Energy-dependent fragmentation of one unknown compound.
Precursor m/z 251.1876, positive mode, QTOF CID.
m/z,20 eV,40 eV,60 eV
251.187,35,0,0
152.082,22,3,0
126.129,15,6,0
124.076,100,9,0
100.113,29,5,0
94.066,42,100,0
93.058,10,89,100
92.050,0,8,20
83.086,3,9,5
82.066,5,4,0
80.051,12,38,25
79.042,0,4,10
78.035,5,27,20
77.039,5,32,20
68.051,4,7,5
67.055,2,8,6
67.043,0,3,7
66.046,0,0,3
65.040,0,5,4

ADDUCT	[M+H]+
FORMULA	C13H22N4O
SMILES	CC(NC1CCCCC1)c1cn(C2COC2)nn1
NAME	N-{1-[1-(oxetan-3-yl)-1H-1,2,3-triazol-4-yl]ethyl}cyclohexanamine
